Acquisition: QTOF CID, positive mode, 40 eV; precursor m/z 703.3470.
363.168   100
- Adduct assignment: [2M+Na]+
- Formula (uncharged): C20H24N2O3
- Identify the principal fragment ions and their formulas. 363.168 C20H24N2NaO3+
